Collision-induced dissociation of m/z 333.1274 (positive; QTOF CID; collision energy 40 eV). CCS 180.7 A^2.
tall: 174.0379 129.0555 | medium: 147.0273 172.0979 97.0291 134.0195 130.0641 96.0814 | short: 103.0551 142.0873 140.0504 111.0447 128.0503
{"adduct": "[M+H]+", "neutral_mass": "332.1195", "precursor_ion": "C17H21N2O3S+", "fragments": "174.0379 C10H8NS+; 172.0979 C8H14NO3+; 142.0873 C7H12NO2+; 129.0555 C6H9O3+; 97.0291 C5H5O2+; 96.0814 C6H10N+", "formula": "C17H20N2O3S", "rdbe": "9", "groups": "carboxylic acid; methoxy; tertiary amine; benzene ring; pyrrolidine; thiazole", "smiles": "COCC1(C(=O)O)CCN(Cc2ncc(-c3ccccc3)s2)C1"}
